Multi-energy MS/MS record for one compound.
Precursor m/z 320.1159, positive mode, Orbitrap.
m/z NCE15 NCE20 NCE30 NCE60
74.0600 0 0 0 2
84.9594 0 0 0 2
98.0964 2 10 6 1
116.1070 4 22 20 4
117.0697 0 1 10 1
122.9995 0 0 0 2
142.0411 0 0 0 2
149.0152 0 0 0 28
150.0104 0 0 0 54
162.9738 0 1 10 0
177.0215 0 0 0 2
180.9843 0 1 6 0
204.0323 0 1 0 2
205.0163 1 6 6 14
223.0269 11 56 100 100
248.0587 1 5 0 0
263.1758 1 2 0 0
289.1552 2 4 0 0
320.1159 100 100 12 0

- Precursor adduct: [M+H]+
- Major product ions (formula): 205.0163 C10H6ClN2O+, 116.1070 C6H14NO+
- what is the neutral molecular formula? C16H18ClN3O2
- What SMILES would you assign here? CC1COCCN(C(=O)c2cc(-c3ccccc3Cl)n[nH]2)C1
